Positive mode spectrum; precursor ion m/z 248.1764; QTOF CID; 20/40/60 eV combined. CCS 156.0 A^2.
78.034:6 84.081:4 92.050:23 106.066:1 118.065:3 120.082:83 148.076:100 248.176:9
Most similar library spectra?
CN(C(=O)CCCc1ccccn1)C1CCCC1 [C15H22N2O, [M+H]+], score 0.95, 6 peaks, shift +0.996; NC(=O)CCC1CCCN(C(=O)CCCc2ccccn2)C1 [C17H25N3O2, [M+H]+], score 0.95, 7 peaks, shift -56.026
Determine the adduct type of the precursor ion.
[M+H]+
Top-ranked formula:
C14H21N3O
Which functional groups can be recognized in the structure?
amide, primary amine, pyridine, piperidine
Which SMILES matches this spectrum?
NC1CCCN(C(=O)CCCc2ccccn2)C1
